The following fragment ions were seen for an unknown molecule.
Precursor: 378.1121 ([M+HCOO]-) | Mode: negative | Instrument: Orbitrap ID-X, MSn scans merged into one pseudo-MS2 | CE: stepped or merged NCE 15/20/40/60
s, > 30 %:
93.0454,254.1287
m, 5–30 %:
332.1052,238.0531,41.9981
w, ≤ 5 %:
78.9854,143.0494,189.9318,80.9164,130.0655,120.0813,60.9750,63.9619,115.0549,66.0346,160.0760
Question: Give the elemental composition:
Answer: C16H19N3O3S
Question: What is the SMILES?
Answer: Cc1ccc(C)c(N(CC(=O)Nc2cccnc2)S(C)(=O)=O)c1
